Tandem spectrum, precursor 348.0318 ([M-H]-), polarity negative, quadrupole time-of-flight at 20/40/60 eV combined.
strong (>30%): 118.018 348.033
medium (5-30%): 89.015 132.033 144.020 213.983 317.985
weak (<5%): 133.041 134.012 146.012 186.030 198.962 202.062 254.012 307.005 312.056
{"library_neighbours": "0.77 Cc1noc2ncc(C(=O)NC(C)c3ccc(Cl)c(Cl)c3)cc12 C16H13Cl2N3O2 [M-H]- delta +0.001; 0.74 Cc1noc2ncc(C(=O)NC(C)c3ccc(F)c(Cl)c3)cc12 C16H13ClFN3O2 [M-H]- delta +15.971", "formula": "C16H13Cl2N3O2", "neutral_losses": "ClH (hydrogen chloride) to 312.056", "rdbe": "11", "smiles": "Cc1noc2ncc(C(=O)NC(C)c3ccc(Cl)cc3Cl)cc12"}
